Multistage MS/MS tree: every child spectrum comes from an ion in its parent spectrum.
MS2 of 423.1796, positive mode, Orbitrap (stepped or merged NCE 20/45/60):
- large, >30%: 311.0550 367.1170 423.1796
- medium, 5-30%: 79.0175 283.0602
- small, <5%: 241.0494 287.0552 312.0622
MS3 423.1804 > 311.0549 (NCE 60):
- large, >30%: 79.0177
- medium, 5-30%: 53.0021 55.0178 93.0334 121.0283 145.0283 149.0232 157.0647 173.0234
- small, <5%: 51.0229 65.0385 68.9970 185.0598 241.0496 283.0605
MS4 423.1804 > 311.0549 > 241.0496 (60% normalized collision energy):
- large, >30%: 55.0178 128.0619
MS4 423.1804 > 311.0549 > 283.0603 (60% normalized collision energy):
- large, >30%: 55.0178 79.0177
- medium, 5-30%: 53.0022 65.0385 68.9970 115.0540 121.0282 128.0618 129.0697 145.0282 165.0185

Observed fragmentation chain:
C25H27O6+ -(C8H16)-> C17H11O6+ -(C3H2O2)-> C14H9O4+
C25H27O6+ -(C8H16)-> C17H11O6+ -(CO)-> C16H11O5+
1. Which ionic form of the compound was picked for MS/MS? [M+H]+
2. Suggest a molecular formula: C25H26O6
3. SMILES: CC(C)=CCc1cc(-c2cc(=O)c3c(O)cc(O)c(CC=C(C)C)c3o2)cc(O)c1O
4. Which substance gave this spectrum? Epimedokoreanin B
